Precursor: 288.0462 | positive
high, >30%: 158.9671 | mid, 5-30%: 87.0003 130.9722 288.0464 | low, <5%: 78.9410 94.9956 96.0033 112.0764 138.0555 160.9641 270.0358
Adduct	[M+H]+
Candidate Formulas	C11H6FN7S (-0.1 ppm), C12H14ClNO3S (+2.2 ppm), C10H10FN3O4S (+4.6 ppm), C11H3F2N7O (+7.7 ppm), C7H8F3N3O6 (+8.4 ppm); 47 CHNOPSFCl formulas within 10 ppm
Formula	C12H14ClNO3S
Fragments	158.9671 C6H4ClOS+; 130.9722 C5H4ClS+
Smiles	Cc1csc(C(=O)N2CC(C)C(C(=O)O)C2)c1Cl
Instrument	Bruker timsTOF Pro 2
Collision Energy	stepped 20/40/60 eV
Ccs	159.5
